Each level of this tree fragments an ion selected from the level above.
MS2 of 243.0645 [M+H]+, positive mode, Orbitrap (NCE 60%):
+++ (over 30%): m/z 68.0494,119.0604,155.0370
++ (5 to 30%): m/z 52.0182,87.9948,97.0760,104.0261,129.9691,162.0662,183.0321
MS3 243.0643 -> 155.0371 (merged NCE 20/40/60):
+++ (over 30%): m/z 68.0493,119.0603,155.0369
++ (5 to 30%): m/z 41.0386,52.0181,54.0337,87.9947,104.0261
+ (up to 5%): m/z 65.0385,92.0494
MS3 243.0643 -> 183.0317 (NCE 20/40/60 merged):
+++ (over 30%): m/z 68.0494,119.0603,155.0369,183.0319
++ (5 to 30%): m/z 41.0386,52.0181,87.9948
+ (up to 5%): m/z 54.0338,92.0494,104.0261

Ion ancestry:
C9H12ClN4O2+ -(CH4N2O)-> C8H8ClN2O+
formula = C9H11ClN4O2
name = Tipiracil
smiles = C1CC(=N)N(Cc2nc(O)nc(O)c2Cl)C1
